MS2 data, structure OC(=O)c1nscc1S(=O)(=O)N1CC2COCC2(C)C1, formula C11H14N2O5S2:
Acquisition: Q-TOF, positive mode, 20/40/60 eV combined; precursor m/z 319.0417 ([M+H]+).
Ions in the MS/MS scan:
(94.066, 12) [C6H8N+] (126.093, 19) [C7H12NO+] (147.953, 9) [C3H2NO2S2+] (175.948, 30) [C4H2NO3S2+] (176.980, 7) [C4H5N2O2S2+] (202.959, 6) [C5H3N2O3S2+] (218.990, 10) [C6H7N2O3S2+] (245.042, 11) [C9H13N2O2S2+] (275.053, 42) [C10H15N2O3S2+] (301.031, 100) [C11H13N2O4S2+] (319.042, 31) [C11H15N2O5S2+]
CCS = 160.9
